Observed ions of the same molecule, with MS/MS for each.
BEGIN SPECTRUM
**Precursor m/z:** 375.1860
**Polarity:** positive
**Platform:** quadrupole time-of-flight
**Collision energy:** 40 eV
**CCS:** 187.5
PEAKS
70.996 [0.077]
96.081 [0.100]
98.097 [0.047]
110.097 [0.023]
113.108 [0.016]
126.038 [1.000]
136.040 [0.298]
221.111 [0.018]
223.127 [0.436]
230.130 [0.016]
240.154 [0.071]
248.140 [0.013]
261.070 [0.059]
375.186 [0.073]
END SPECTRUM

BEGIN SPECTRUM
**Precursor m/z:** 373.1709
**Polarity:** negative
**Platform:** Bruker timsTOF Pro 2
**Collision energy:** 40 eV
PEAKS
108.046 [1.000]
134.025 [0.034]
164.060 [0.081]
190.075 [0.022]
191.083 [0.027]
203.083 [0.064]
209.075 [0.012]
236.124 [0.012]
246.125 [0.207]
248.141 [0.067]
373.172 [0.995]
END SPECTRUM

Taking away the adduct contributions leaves 374.1787 from 375.1860 as [M+H]+; 374.1782 from 373.1709 as [M-H]-.
FORMULA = C19H26N4O2S
FRAGMENTS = from the [M+H]+ precursor, 240.154 C12H22N3S+, 223.127 C12H19N2S+, 136.040 C7H6NO2+, 126.038 C6H8NS+, 96.081 C6H10N+
SMILES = CCc1nc(CN2CCC(CNC(=O)c3c(C)ccnc3O)CC2)cs1
